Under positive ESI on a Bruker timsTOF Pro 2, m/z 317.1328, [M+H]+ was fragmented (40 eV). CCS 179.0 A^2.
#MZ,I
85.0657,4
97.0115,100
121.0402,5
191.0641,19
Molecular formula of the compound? C17H20N2O2S. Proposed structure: N(Cc1ccsc1)(C(=O)CC1CCCCO1)c1cccnc1.
